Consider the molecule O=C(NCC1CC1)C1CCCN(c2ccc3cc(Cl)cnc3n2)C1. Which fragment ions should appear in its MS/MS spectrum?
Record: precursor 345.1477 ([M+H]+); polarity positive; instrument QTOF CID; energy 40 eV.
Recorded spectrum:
94.066 143 C6H8N+
112.076 49 C6H10NO+
181.017 680
192.033 82 C9H7ClN3+
206.049 35 C10H9ClN3+
218.049 96 C11H9ClN3+
246.080 282 C13H13ClN3+
256.065 171 C14H11ClN3+
273.091 200 C14H14ClN4+
274.076 999 C14H13ClN3O+
327.138 60 C18H20ClN4+
345.149 57 C18H22ClN4O+
